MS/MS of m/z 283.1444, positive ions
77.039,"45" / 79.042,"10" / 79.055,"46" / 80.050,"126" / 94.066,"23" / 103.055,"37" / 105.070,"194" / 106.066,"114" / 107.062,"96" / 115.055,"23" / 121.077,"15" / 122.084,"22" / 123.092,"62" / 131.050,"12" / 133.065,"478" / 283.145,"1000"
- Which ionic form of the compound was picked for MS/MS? [M+H]+
- What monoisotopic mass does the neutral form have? 282.1368
- What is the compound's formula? C17H18N2O2
- Write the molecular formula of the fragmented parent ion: C17H19N2O2+
- Assign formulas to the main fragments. 133.065 C9H9O+; 107.062 C6H7N2+; 106.066 C7H8N+; 105.070 C8H9+; 80.050 C5H6N+
- What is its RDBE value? 10
- Structural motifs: amide; phenol; benzene ring; pyridine
- Predicted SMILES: CC(NC(=O)C1CCc2cccc(O)c21)c1ccncc1
- Which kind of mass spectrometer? Bruker timsTOF Pro 2
- Energy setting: stepped 20/40/60 eV
- CCS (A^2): 168.4
